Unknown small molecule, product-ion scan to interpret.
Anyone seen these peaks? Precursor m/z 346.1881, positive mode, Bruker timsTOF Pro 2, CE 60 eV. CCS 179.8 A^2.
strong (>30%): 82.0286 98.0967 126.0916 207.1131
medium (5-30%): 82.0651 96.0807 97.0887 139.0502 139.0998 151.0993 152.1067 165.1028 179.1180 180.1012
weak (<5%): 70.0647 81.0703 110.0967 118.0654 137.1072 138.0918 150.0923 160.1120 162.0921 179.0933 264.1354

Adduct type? [M+H]+. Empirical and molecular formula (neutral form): C17H23N5O3. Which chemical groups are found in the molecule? amide, piperidine, pyrazole, pyrimidine. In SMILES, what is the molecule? Cc1cnn(CC2CCCCN2C(=O)Cn2ccc(=O)n(C)c2=O)c1.
